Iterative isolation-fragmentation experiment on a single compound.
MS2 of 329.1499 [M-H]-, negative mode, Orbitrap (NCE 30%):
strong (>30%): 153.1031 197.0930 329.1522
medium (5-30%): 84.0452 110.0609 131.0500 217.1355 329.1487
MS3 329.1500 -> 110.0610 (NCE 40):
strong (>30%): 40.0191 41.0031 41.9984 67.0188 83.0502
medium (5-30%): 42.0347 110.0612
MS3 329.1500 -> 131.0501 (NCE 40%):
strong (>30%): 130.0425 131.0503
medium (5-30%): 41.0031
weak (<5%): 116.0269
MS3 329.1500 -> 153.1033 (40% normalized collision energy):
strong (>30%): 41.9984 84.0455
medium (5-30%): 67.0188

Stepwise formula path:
C18H21N2O4- -(C12H13NO3)-> C6H8NO-
C18H21N2O4- -(C9H14N2O3)-> C9H7O-
C18H21N2O4- -(C10H8O3)-> C8H13N2O-
Formula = C18H22N2O4
Smiles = Cc1ccc(CC(=O)N2CCN(C(=O)C3CC3C(=O)O)CC2)cc1
